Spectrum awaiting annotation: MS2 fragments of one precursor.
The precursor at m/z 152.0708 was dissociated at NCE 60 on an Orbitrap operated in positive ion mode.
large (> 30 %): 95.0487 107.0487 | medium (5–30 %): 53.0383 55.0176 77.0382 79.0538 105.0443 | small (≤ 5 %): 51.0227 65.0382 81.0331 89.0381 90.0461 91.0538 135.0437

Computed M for [M+H]+: 152.0708 - 1.0073 = 151.0635
Only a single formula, C8H9NO2, lies within 5 ppm of the measured mass (+1.3 ppm, RDBE 5).
Assign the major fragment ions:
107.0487 C7H7O+, loss of CH3NO
95.0487 C6H7O+, loss of C2H3NO
89.0381 C7H5+, loss of CH5NO2
79.0538 C6H7+, loss of C2H3NO2
77.0382 C6H5+, loss of C2H5NO2; phenyl
Possible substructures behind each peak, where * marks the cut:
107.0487 *C(=O)c1ccc(*)cc1
89.0381 *Cc1ccc(*)cc1
79.0538 *c1ccc(*)cc1
77.0382 *c1ccc(*)cc1
The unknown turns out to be 4-(Aminomethyl)benzoic acid; its formula is C8H9NO2 and its SMILES is c1cc(C(=O)O)ccc1CN.
